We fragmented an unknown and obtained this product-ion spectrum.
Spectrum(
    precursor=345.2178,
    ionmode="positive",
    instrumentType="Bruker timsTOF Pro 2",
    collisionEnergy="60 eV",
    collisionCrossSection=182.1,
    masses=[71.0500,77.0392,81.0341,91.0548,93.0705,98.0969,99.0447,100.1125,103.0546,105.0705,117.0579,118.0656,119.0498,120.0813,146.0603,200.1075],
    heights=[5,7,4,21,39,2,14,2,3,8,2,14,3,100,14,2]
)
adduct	[M+H]+
formula	C20H28N2O3
smiles	CC1CCCCN1Cc1ccccc1CNC(=O)C1CC(C(=O)O)C1
